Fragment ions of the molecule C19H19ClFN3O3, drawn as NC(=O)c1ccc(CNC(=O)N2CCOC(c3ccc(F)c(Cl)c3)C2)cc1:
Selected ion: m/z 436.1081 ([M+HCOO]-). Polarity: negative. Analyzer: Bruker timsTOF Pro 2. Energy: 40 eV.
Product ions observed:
up to 5%: 84.045 [C4H6NO-] 185.018 [C9H7ClFO-]. 5 to 30%: 143.006 [C7H5ClF-] 148.056 [C9H7FN-] 156.987 [C7H3ClFO-] 158.061 [C10H8NO-]. over 30%: 171.002 [C8H5ClFO-] 175.051 [C9H7N2O2-] 184.034 [C9H8ClFN-] 214.044 [C10H10ClFNO-].
CCS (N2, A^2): 202.0
